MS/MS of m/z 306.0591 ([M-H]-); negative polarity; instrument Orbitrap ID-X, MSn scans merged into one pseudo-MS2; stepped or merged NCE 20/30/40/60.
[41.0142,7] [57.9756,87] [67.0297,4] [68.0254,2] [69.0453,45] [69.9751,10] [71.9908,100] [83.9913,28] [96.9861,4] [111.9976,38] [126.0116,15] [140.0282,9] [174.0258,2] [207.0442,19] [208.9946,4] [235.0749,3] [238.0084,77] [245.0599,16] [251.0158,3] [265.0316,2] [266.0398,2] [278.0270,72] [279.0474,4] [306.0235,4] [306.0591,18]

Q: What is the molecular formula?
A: C13H14ClN5S
Q: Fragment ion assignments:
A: 279.0474 C12H12ClN4S-; 278.0270 C11H9ClN5S-; 238.0084 C9H7ClN4S-; 207.0442 C9H8ClN4-; 140.0282 C5H6N3S-; 126.0116 C6H5ClN-; 71.9908 C2H2NS-; 69.9751 C2NS-
Q: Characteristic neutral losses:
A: CHN (hydrogen cyanide) to 279.0474; C2H4 (ethylene) to 278.0270
Q: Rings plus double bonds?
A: 9
Q: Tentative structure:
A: CCn1c(CNc2ccc(Cl)cc2)nnc1SCC#N
